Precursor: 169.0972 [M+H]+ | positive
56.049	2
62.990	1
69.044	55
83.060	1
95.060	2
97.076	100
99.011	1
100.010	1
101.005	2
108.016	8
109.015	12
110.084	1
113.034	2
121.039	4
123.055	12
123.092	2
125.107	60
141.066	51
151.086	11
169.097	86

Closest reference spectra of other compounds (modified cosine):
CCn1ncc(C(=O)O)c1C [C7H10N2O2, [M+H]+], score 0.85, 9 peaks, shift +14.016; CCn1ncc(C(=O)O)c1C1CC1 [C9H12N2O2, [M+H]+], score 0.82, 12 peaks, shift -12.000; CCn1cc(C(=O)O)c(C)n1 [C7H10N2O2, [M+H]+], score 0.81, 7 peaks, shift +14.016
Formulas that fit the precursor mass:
C8H12N2O2 (+0.3 ppm)
Molecular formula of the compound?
C8H12N2O2
Candidate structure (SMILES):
CCc1c(C(=O)O)cnn1CC
MS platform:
Orbitrap ID-X
Which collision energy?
NCE 30%
